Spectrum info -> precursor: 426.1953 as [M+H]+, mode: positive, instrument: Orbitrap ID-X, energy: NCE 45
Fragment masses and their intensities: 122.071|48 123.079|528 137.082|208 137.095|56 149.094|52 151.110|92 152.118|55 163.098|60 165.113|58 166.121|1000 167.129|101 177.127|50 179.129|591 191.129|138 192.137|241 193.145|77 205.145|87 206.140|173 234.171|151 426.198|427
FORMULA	C22H27N5O2S
PRECURSOR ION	C22H28N5O2S+
FRAGMENTS	179.129 C9H15N4+, 166.121 C8H14N4+, 123.079 C6H9N3+
SMILES	CCN(CC)c1ccc(N2CCN(S(=O)(=O)c3ccc4ccccc4c3)CC2)nn1
